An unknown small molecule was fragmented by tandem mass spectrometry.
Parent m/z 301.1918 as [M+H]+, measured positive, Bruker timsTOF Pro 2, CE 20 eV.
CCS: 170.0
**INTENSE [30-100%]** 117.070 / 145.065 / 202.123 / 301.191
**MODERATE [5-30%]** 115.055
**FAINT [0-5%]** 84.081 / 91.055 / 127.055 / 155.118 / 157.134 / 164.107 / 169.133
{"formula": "C18H24N2O2", "rdbe": "8", "smiles": "C#CCOc1ccccc1CN(C)C(C)C(=O)N1CCCC1"}
